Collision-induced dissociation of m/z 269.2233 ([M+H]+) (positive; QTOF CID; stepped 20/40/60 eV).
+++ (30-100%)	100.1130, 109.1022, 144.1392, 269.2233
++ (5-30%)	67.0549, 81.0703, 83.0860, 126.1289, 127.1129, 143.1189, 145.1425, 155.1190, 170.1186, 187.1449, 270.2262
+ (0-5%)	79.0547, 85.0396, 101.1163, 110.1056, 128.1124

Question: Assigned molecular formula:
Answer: C15H28N2O2
Question: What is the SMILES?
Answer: C1(CC)(CNC(=O)NCC2CCOC2C(C)C)CC1
